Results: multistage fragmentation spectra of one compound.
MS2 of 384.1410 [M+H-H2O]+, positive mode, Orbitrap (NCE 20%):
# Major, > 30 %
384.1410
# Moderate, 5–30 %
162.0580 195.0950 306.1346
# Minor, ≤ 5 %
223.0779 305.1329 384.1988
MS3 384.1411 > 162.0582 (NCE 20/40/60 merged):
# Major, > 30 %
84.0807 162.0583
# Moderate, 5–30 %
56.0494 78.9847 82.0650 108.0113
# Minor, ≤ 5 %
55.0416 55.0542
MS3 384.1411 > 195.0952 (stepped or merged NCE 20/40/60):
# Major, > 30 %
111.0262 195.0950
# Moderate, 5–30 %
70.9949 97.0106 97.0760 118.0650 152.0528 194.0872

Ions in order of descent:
C17H26N3O3S2+ -(C11H14N2OS)-> C6H12NO2S+
C17H26N3O3S2+ -(C7H11NO3S)-> C10H15N2S+
Formula	C17H27N3O4S2
Smiles	C1CN(S(C)(=O)=O)CCC1C(=O)N1CCN(CC(O)c2cccs2)CC1
